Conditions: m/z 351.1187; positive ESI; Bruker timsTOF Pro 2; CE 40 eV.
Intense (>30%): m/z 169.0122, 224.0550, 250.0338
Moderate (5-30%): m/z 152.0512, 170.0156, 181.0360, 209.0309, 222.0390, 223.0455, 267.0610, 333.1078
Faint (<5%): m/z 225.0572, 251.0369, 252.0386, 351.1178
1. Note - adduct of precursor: [M+H]+
2. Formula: C17H19FN2O3S
3. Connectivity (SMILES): COc1ccc(-c2nc(C)c(C(=O)NCC(O)C3CC3)s2)c(F)c1
